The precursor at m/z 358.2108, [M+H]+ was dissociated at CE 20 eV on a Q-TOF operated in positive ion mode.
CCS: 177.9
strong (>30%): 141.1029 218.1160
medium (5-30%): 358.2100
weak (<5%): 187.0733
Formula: C18H26F3N3O
Smiles: CC(Cc1ccccc1C(F)(F)F)N(C)C(=O)NCC1CCNCC1
Name: 3-methyl-1-[(piperidin-4-yl)methyl]-3-{1-[2-(trifluoromethyl)phenyl]propan-2-yl}urea
